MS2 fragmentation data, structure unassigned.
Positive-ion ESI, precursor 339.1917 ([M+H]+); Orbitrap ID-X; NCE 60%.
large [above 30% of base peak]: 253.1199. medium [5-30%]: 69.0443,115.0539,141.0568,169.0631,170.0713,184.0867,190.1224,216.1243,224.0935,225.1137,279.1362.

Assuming [M+H]+, subtracting the adduct gives 339.1917 - 1.0073 = 338.1844 Da for the neutral.
There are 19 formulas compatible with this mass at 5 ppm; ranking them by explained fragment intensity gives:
C18H22N6O -3.2 ppm, 92%
C10H26N8O3S -1.3 ppm, 71%
C15H31O6P -4.1 ppm, 52%
C16H31ClO5 -4.7 ppm, 52%
C10H23F5N6O -2.7 ppm, 21%
We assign C18H22N6O, which fits the MS/MS peaks best (-3.2 ppm; RDBE = 11).
Here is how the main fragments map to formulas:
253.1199 C13H13N6+, loss of C5H10O
224.0935 C12H10N5+, loss of C6H13NO
216.1243 C11H14N5+, loss of C7H9NO
69.0443 C3H5N2+, loss of C15H18N4O
Parts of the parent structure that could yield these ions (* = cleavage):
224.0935 *c1nnc(-c2cc(-c3ccccc3)n[nH]2)n1C
69.0443 *c1cc(*)[nH]n1
Result: 4-methoxy-1-[4-methyl-5-(3-phenyl-1H-pyrazol-5-yl)-4H-1,2,4-triazol-3-yl]piperidine | C18H22N6O | COC1CCN(c2nnc(-c3cc(-c4ccccc4)n[nH]3)n2C)CC1
